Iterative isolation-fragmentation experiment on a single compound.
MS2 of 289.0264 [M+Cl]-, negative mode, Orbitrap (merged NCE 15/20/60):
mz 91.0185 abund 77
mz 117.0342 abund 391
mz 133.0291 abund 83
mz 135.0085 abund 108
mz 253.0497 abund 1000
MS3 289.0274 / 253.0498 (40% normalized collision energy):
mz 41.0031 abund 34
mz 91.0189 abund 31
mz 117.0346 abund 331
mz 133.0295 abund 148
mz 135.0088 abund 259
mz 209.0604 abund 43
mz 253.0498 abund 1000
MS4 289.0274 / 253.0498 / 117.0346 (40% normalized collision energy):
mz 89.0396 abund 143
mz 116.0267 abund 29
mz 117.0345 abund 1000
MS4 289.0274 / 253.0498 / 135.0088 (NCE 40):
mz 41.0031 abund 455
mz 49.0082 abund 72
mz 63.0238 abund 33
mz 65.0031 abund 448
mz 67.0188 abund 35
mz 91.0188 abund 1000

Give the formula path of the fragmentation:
C15H10ClO4-, minus ClH gives C15H9O4-, minus C7H4O3 gives C8H5O-
Formula: C15H10O4
Class: Phenylpropanoids and polyketides > Flavonoids > Flavones
Name: 4',5-Dihydroxyflavone
Smiles: O=c1cc(-c2ccc(O)cc2)oc2cccc(O)c12
